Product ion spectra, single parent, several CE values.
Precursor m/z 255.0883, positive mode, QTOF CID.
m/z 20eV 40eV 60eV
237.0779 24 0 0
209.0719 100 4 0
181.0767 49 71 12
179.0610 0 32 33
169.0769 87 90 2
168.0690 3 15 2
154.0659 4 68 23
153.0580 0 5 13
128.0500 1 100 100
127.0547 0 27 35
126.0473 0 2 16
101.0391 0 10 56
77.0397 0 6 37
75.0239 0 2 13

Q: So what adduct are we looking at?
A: [M+H]+
Q: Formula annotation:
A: C13H10N4O2
Q: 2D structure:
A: Cc1c(C(=O)O)nnn1-c1ccc2ncccc2c1
Q: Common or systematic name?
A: 5-methyl-1-(quinolin-6-yl)-1H-1,2,3-triazole-4-carboxylic acid
